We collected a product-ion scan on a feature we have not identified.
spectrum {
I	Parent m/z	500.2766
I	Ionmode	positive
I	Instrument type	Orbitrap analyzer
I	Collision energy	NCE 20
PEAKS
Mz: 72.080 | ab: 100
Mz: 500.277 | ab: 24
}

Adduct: [M+H]+. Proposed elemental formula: C28H33N7O2. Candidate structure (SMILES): C=CC(=O)Nc1cc(Nc2nccc(-c3cn(C)c4ccccc34)n2)c(OC)cc1N(C)CCN(C)C. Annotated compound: osimertinib.
